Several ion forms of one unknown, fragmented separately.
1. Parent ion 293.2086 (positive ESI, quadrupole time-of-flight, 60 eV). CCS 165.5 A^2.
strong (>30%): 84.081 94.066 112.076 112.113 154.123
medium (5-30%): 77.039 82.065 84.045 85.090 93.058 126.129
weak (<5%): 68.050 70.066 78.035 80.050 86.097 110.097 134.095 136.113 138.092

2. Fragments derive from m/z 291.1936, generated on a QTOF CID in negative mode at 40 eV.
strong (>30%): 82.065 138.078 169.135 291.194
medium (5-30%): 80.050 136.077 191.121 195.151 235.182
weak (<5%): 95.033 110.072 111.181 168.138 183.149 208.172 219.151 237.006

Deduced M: 292.2013 from 293.2086 as [M+H]+; 292.2009 from 291.1936 as [M-H]-.
Q: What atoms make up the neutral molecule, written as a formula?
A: C14H24N6O
Q: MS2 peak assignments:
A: from the [M+H]+ precursor, 154.123 C9H16NO+, 112.113 C7H14N+, 112.076 C6H10NO+, 94.066 C6H8N+, 84.081 C5H10N+
Q: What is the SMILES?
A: CC(C)N1CCC(C(=O)N2CCCC2c2nnn[nH]2)CC1
